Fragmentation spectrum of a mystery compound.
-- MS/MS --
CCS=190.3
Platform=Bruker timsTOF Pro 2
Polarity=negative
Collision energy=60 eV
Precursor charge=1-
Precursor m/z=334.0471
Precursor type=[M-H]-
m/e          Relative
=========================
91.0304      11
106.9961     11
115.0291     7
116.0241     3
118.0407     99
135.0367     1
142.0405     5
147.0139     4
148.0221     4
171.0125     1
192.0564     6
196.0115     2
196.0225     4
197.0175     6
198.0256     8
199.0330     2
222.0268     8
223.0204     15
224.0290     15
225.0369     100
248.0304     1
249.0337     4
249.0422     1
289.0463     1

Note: [M-H]- assumed; M = 334.0471 + 1.0073 = 335.0544 Da.
Mass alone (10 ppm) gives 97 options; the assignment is C15H11F2N3O2S, error +1.1 ppm, RDBE 11.
MS2 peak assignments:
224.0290 C12H6N3S-, loss of C3H4F2O2
115.0291 C7H3N2-, loss of C8H7F2NO2S
91.0304 C5H3N2-, loss of C10H7F2NO2S
Substructure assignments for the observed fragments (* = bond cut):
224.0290 *c1ccc2nc(C=Cc3cnn(*)c3)sc2c1
91.0304 *C=Cc1cnn(*)c1
Taken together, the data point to 2-{2-[1-(2,2-difluoroethyl)-1H-pyrazol-4-yl]ethenyl}-1,3-benzothiazole-6-carboxylic acid (C15H11F2N3O2S; O=C(O)c1ccc2nc(C=Cc3cnn(CC(F)F)c3)sc2c1).
